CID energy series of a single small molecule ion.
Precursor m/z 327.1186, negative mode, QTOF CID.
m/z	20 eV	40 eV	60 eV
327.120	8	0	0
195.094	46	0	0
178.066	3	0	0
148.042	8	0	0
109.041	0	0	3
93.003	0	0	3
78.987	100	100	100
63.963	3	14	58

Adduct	[M-H]-
Fragments	195.094 C10H12FN2O-; 78.987 CH3O2S-; 63.963 O2S-
Formula	C15H21FN2O3S
Smiles	Fc1cc(C(C)NC(=O)N2CCC(S(C)(=O)=O)C2)ccc1C
Name	N-[1-(3-fluoro-4-methylphenyl)ethyl]-3-methanesulfonylpyrrolidine-1-carboxamide
